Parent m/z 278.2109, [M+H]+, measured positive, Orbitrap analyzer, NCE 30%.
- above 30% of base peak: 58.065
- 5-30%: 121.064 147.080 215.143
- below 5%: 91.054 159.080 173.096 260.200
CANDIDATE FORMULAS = C12H28ClN5 (+1.1 ppm), C17H27NO2 (-2.0 ppm), C10H24FN7O (+3.6 ppm), C10H27N7S (-4.5 ppm)
FORMULA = C17H27NO2
DIAGNOSTIC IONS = 58.065 = dimethyliminium
CLASS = Phenol ethers / Anisoles
SMILES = COc1ccc(C(CN(C)C)C2(O)CCCCC2)cc1
NAME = venlafaxine
